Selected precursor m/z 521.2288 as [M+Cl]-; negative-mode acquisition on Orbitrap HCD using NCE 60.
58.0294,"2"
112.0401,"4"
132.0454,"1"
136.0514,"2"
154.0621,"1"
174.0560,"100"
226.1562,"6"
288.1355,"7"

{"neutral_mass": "486.2591", "candidate_formulas": "C30H32F2N4 (-0.2 ppm), C24H34N6O5 (+0.7 ppm), C23H47ClO4S2 (-2.1 ppm); 79 CHNOPSFCl formulas within 5 ppm", "formula": "C24H34N6O5", "smiles": "CC(=O)NC(CC(C)C)C(=O)NC(CCCN=C(N)N)C(=O)Nc1ccc2c(C)cc(=O)oc2c1", "name": "Ac-Leu-Arg-AMC"}
